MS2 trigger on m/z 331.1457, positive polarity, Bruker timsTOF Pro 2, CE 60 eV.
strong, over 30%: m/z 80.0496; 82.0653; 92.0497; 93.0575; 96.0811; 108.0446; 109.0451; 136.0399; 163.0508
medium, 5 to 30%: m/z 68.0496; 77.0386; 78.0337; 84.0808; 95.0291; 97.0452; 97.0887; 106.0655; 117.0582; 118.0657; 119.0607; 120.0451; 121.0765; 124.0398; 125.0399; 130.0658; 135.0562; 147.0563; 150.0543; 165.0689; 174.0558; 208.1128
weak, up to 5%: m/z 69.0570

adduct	[M+H]+
formula	C18H19FN2O3
smiles	O=C(O)c1cccnc1CN1CCC(Oc2ccc(F)cc2)CC1
name	2-{[4-(4-fluorophenoxy)piperidin-1-yl]methyl}pyridine-3-carboxylic acid
